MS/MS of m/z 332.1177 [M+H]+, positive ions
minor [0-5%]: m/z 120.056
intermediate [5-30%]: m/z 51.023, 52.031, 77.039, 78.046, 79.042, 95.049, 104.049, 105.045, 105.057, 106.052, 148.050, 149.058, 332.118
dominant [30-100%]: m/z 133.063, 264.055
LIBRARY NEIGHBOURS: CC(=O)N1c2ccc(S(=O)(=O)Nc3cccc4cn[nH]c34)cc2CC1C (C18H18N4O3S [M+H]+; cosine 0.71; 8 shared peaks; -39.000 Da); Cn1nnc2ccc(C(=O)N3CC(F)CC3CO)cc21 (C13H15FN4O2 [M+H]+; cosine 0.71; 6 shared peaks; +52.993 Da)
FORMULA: C15H17N5O2S
RDBE: 10
GROUPS: aniline nitrogen, sulfonamide, benzene ring, pyrazole
SMILES: O=S(=O)(Nc1cccc2cn[nH]c12)c1ccnn1CC1CCC1
INSTRUMENT: Orbitrap ID-X, MSn scans merged into one pseudo-MS2
COLLISION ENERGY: merged NCE 15/20/40/60
